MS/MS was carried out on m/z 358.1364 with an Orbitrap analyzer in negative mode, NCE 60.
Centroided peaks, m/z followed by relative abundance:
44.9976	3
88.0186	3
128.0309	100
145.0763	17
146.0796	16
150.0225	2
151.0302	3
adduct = [M-H]-
formula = C19H19F2N3O2
smiles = Cc1ccc(N2CC(CNC(=O)Nc3c(F)cccc3F)CC2=O)cc1
